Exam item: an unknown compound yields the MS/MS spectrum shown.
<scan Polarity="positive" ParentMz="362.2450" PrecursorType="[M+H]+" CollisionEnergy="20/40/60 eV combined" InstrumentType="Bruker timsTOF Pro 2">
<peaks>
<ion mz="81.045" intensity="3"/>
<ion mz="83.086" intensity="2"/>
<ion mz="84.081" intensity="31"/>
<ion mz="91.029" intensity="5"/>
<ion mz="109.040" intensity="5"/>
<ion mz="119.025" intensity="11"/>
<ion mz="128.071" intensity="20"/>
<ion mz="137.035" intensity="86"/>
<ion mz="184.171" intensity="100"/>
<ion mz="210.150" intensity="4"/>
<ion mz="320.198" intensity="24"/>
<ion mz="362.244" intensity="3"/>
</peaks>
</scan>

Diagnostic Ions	84.081 = tetrahydropyridinium (piperidine type)
Formula	C20H31N3O3
Groups	urea, pyridine, piperidine
Smiles	CC(C)Oc1ncccc1NC(=O)N1CCC(OCC2CCCC2)CC1
Name	4-(cyclopentylmethoxy)-N-[2-(propan-2-yloxy)pyridin-3-yl]piperidine-1-carboxamide
